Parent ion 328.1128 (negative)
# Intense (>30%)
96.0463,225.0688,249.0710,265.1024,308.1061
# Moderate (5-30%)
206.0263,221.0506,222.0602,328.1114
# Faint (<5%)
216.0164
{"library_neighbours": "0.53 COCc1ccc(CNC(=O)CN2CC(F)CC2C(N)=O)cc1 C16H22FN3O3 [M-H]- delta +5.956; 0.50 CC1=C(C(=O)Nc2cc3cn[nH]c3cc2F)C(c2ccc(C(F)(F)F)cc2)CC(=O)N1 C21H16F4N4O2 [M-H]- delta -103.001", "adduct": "[M-H]-", "candidate_formulas": "C15H13F2N7 (+0.1 ppm), C12H22F2NO5P (-0.9 ppm), C14H20FN3O3S (-2.6 ppm), C17H16FN3O3 (+7.6 ppm); 52 CHNOPSFCl formulas within 10 ppm", "formula": "C14H20FN3O3S", "fragments": "308.1061 C14H18N3O3S-", "neutral_losses": "FH (hydrogen fluoride) to 308.1061", "smiles": "C(c1cccc(S(=O)(=O)N(C)C)c1)N1CC(F)CC1C(N)=O", "instrument": "Bruker timsTOF Pro 2", "collision_energy": "20 eV", "ccs": "170.7"}
